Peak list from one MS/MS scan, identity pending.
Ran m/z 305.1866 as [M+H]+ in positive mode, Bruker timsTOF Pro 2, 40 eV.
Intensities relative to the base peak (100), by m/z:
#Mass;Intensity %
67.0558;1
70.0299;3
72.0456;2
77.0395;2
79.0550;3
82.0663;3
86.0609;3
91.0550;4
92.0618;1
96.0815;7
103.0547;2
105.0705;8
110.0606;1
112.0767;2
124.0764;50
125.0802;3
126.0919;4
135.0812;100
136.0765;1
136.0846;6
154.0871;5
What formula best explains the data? C17H24N2O3. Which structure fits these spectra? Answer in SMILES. COc1ccc(CNC(=O)N2CCOCC2C2CC2)c(C)c1.
